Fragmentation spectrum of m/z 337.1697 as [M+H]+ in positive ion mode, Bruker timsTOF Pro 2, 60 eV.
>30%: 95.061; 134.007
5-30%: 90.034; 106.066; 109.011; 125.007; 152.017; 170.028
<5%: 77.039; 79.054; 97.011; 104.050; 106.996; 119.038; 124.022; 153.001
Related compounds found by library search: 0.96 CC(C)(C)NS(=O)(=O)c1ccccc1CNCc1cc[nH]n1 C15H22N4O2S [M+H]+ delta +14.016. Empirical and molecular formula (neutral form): C16H24N4O2S. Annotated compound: N-tert-butyl-2-({[(3-methyl-1H-pyrazol-4-yl)methyl]amino}methyl)benzene-1-sulfonamide. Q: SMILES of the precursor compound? Cc1n[nH]cc1CNCc1ccccc1S(=O)(=O)NC(C)(C)C.
